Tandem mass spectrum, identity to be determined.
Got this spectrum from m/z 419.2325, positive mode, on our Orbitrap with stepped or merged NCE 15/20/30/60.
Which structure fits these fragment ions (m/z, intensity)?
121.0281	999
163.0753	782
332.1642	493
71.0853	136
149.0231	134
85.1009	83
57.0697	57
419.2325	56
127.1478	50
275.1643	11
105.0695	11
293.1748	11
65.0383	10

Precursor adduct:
[M+H]+
State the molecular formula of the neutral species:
C26H30N2O3
2D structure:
CC(C)Oc1ccc(C(=O)NCC(c2cccc3ccccc23)N2CCOCC2)cc1
